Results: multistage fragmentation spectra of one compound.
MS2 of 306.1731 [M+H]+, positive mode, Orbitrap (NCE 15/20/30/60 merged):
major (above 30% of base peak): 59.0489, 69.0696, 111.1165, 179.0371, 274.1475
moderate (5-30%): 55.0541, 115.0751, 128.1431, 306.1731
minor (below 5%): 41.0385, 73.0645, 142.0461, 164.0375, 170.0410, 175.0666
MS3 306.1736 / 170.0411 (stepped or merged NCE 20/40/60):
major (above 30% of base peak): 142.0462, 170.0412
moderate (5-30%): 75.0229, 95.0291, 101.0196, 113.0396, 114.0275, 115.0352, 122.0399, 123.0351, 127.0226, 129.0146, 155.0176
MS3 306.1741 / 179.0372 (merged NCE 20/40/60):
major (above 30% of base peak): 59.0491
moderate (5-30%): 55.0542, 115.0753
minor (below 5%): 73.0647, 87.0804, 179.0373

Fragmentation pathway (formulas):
C14H28NO4S+, minus C8H17N gives C6H11O4S+
1. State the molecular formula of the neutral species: C14H27NO4S
2. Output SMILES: COC(=O)C(C)(C)CS(=O)(=O)N1CC(C)CCCC1C
